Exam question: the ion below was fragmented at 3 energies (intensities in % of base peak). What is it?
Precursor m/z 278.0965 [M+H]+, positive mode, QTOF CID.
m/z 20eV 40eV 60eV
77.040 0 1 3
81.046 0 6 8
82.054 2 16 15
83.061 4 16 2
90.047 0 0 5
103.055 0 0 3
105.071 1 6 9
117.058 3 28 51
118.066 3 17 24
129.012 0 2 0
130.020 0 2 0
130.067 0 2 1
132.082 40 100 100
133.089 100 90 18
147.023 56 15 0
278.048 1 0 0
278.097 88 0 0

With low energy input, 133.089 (C9H11N+) is the prominent product ion; with high energy input, 132.082 (C9H10N+) is.
Formula: C13H15N3O2S
Smiles: C1CN(S(=O)(=O)c2cnn(C)c2)c2cccc(C)c21
